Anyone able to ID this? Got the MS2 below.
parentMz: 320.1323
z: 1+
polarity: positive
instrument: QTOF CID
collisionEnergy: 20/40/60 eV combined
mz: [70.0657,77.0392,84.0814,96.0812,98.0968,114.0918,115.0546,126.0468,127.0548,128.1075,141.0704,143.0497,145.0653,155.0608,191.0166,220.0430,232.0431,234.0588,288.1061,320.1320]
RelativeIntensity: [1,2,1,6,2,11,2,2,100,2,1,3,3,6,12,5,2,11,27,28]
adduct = [M+H]+
formula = C17H21NO3S
smiles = COCC1CCCN(S(=O)(=O)c2cccc3ccccc23)C1
